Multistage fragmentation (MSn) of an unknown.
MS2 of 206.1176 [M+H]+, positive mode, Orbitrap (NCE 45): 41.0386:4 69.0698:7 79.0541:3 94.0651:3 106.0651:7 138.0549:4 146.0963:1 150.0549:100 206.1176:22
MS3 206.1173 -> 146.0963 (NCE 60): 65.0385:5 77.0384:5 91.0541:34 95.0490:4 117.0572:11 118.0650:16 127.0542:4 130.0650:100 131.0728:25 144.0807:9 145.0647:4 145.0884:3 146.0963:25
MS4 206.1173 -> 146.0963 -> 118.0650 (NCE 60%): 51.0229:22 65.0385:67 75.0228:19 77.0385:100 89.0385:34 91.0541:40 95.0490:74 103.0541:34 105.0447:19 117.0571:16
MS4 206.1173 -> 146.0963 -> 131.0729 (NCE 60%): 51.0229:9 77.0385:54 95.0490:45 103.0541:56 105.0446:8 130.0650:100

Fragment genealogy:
C12H16NO2+ -(C2H4O2)-> C10H12N+ -(C2H4)-> C8H8N+
C12H16NO2+ -(C2H4O2)-> C10H12N+ -(CH3)-> C9H9N+
Composition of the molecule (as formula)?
C12H15NO2
Enter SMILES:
O=C(O)c1ccc(N2CCCCC2)cc1
